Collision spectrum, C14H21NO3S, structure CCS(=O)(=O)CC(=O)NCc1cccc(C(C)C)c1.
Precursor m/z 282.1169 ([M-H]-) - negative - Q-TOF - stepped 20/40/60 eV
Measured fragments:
Major (above 30% of base peak): 78.9863 [CH3O2S-], 107.0177 [C3H7O2S-], 282.1165 [C14H20NO3S-]
Moderate (5-30%): 63.9629 [O2S-], 190.1227 [C12H16NO-]
Ion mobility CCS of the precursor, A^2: 172.3
